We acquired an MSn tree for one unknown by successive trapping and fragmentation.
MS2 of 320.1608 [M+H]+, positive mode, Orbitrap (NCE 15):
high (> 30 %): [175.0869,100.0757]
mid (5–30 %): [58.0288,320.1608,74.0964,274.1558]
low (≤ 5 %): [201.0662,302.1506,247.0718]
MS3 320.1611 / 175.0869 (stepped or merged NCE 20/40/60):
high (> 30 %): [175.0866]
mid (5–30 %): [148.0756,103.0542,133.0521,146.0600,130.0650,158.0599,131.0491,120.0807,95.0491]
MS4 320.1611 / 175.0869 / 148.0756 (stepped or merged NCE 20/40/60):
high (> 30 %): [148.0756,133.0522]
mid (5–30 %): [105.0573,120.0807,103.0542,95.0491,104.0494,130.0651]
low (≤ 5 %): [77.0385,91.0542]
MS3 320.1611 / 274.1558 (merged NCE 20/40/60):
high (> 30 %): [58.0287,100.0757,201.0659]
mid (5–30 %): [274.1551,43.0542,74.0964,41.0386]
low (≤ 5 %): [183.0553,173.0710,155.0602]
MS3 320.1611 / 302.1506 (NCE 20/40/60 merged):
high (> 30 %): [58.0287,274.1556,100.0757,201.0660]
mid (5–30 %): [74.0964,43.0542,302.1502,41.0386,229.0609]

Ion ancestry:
C16H22N3O4+, minus C6H11NO3 gives C10H11N2O+, minus CHN gives C9H10NO+
C16H22N3O4+, minus CH2O2 gives C15H20N3O2+
C16H22N3O4+, minus H2O gives C16H20N3O3+
formula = C16H21N3O4
smiles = CC(C)N(C)C(=O)NC(Cc1c[nH]c2ccc(O)cc12)C(=O)O
